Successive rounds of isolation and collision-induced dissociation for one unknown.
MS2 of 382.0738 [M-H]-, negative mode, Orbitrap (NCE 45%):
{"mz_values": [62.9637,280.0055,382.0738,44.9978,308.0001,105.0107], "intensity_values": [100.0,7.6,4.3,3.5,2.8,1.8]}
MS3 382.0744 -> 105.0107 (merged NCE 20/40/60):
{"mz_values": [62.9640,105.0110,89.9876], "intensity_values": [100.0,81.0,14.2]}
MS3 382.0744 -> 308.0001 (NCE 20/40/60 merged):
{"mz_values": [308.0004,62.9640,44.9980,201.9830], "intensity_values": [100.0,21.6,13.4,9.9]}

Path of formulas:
C15H23Cl2NO4P- -(C12H17Cl2NO2)-> C3H6O2P-
C15H23Cl2NO4P- -(C4H10O)-> C11H13Cl2NO3P-
1. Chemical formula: C15H24Cl2NO4P
2. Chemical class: Halobenzenes
3. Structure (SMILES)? CCOC(OCC)P(=O)(O)CCCNCc1ccc(Cl)c(Cl)c1
